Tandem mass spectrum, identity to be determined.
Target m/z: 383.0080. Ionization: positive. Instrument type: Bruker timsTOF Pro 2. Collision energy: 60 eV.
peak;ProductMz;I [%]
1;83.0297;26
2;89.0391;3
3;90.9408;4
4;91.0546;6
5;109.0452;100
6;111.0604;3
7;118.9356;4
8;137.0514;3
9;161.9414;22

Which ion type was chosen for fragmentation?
[M+H]+
Molecular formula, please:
C13H10ClF3N2O4S
What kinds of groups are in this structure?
amide, phenol, methoxy, benzene ring, trifluoromethyl, aryl chloride
Propose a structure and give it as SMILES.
COc1cccc(OC(F)(F)F)c1CNC(=O)c1snc(O)c1Cl
